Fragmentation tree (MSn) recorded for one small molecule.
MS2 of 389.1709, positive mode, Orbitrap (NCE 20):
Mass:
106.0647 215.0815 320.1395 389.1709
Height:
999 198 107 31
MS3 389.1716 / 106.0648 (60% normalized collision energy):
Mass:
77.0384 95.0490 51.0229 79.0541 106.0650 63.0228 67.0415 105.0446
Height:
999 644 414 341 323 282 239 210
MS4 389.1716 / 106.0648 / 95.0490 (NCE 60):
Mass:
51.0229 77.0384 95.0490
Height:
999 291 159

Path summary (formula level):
C21H21N6O2+, minus C14H13N5O2 gives C7H8N+
ADDUCT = [M+H]+
FORMULA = C21H20N6O2
SMILES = O=C(CCCc1nc(=O)c2ccccc2[nH]1)Nc1ccc(Cn2cncn2)cc1
